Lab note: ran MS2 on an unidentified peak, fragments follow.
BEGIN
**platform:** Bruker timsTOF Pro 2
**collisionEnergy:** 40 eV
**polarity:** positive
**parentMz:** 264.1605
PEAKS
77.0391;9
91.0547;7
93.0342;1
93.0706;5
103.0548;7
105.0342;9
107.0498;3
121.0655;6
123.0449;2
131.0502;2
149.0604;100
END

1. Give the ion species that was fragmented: [M+H]+
2. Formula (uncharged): C15H21NO3
3. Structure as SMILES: OC1CCC(NCc2cccc3c2OCCO3)CC1
